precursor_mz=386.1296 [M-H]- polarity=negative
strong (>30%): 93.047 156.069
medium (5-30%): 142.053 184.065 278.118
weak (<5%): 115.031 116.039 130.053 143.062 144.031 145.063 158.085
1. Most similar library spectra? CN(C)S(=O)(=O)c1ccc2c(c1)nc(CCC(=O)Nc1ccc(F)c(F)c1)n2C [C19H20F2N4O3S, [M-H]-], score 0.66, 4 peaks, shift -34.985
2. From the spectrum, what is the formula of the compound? C18H21N5O3S
3. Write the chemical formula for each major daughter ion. 116.039 C7H4N2-; 93.047 C5H5N2-
4. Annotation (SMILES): C(=O)(CCc1nc2cc(S(=O)(=O)N(C)C)ccc2n1C)Nc1cccnc1
5. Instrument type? Bruker timsTOF Pro 2
6. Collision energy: 60 eV
7. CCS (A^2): 195.3
